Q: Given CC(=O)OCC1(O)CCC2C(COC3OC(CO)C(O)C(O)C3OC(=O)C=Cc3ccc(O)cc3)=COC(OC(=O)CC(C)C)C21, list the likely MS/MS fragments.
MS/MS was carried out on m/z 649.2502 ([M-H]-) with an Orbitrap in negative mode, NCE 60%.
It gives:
(59.014, 32) <C2H3O2->, (73.029, 34) <C3H5O2->, (101.060, 21) <C5H9O2->
(117.034, 481) <C8H5O->, (119.050, 153) <C8H7O->, (145.029, 1000) <C9H5O2->
(161.060, 28) <C10H9O2->, (163.040, 26) <C9H7O3->
